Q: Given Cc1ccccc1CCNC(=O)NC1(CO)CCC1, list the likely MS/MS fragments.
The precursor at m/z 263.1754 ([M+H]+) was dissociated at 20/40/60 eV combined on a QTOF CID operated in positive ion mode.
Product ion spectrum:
above 30% of base peak at m/z 102.0920 [C5H12NO+].
5-30% at m/z 119.0861 [C9H11+] 84.0817 [C5H10N+] 67.0551 [C5H7+] 91.0548 [C7H7+] 117.0707 [C9H9+] 85.0656 [C5H9O+].
below 5% at m/z 263.1762 [C15H23N2O2+].
CCS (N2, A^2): 158.4
